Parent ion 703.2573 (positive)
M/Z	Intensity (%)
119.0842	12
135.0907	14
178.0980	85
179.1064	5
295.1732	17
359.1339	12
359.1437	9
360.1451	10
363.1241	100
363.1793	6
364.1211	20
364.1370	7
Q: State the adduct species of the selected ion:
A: [2M+Na]+
Q: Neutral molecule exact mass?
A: 340.1336
Q: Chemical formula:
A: C18H17FN4O2
Q: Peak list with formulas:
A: 178.0980 C9H12N3O+, 135.0907 C8H11N2+
Q: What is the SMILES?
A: N1(C(=O)c2cc(-c3ccccc3F)on2)CCC(n2cc(C)cn2)C1
Q: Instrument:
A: Bruker timsTOF Pro 2
Q: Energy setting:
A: 60 eV
Q: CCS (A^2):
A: 267.6
